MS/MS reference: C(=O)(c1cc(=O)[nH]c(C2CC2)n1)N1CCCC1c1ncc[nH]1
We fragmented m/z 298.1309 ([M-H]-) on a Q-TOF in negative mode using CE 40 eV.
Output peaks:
strong (>30%): 135.0568
medium (5-30%): 178.0623 190.0629 66.0356 119.0612
weak (<5%): 134.0472 160.0511 134.0504
